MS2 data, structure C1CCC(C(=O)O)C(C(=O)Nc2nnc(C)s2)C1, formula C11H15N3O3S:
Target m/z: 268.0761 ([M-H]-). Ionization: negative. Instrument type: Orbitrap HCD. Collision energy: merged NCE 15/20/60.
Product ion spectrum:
- 40.0065	23
- 41.0143	82
- 57.9755	231
- 72.9865	243
- 109.0660	57
- 114.0130	999
- 153.0557	817
- 268.0770	307
